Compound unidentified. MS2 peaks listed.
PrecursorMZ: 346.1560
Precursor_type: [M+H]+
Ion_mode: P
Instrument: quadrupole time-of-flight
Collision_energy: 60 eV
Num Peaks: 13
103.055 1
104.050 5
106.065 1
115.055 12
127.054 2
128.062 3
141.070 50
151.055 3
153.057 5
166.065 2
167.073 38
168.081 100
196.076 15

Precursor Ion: C21H20N3O2+
Fragments: 196.076 C13H10NO+, 168.081 C12H10N+, 167.073 C12H9N+, 153.057 C11H7N+, 104.050 C7H6N+
Formula: C21H19N3O2
Smiles: Cc1nc(-c2ccccc2)ccc1C(=O)NC(C(N)=O)c1ccccc1
